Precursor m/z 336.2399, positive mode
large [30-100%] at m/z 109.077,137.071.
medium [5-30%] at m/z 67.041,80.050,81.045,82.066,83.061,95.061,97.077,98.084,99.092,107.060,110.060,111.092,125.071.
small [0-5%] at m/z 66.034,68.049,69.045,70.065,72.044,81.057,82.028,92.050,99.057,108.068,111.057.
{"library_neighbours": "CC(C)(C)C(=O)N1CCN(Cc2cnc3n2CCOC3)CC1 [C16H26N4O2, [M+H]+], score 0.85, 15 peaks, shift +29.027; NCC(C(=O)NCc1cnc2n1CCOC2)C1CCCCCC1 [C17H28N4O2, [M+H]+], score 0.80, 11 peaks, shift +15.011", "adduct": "[M+H]+", "formula": "C17H29N5O2", "fragments": "137.071 C7H9N2O+, 125.071 C6H9N2O+, 109.077 C6H9N2+", "name": "N-(butan-2-yl)-2-[4-({5H,6H,8H-imidazo[2,1-c][1,4]oxazin-3-yl}methyl)piperazin-1-yl]acetamide", "smiles": "C1Cn2c(CN3CCN(CC(=O)NC(C)CC)CC3)cnc2CO1", "instrument": "Bruker timsTOF Pro 2", "collision_energy": "60 eV", "ccs": "191.8"}
